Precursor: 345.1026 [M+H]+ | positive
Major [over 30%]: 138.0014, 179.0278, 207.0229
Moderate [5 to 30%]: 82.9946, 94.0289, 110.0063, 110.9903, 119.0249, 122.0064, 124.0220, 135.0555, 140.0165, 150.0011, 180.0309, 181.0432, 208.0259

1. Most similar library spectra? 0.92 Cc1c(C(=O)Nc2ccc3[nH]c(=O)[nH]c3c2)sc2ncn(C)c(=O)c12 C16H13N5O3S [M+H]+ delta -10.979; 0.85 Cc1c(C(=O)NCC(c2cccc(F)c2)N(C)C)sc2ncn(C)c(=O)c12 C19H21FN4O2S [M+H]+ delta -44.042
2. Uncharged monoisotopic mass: 344.0943
3. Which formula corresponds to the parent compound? C16H16N4O3S
4. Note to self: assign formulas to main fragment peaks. 207.0229 C9H7N2O2S+; 181.0432 C8H9N2OS+; 179.0278 C8H7N2OS+; 150.0011 C7H4NOS+; 135.0555 C7H7N2O+; 119.0249 C6H3N2O+; 94.0289 C5H4NO+
5. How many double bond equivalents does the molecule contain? 11
6. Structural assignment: CCOc1cccc(NC(=O)c2sc3ncn(C)c(=O)c3c2C)n1
7. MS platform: Bruker timsTOF Pro 2
8. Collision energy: 60 eV
9. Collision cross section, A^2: 181.8
